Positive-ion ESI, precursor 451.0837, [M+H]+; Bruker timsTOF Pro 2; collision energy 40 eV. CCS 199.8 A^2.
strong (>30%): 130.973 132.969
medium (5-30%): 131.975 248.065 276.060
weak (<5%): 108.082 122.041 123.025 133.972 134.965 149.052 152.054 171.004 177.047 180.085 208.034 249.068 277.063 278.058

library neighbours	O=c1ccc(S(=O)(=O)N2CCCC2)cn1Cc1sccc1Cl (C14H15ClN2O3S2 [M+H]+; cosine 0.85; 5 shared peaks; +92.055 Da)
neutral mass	450.0751
candidate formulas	C20H20ClFN4OS2 (+2.9 ppm), C13H21Cl2F5N2O5 (+3.7 ppm), C11H18Cl2F2N8O5 (+4.2 ppm), C25H16F2O4S (+6.0 ppm); 380 CHNOPSFCl formulas within 10 ppm
formula	C20H20ClFN4OS2
smiles	CCN(Cc1ccc(Cl)s1)C(=O)CSc1nnc(-c2ccccc2F)n1C1CC1
